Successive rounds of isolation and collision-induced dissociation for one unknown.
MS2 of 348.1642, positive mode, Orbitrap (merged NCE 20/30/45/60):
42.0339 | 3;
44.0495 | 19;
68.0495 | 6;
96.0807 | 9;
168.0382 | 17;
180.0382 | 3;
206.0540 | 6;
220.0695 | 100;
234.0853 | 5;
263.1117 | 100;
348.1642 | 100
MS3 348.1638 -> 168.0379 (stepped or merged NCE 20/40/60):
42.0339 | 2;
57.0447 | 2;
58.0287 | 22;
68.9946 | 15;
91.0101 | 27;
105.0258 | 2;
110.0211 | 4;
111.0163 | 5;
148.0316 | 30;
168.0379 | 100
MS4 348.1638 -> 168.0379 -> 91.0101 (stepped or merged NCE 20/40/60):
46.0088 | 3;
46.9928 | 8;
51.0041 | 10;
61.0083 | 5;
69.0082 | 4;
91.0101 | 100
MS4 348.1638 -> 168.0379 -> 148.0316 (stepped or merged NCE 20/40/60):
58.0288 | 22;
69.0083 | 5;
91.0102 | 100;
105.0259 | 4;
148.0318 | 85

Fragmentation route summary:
C14H21F3N5O2+ -(C10H16N2O)-> C4H5F3N3O+ -(FH)-> C4H4F2N3O+
Q: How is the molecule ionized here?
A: [M+H]+
Q: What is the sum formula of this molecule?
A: C14H20F3N5O2
Q: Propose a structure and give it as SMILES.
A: Cn1c(C(F)(F)F)nn(C2CCN(CC(=O)NC3CC3)CC2)c1=O
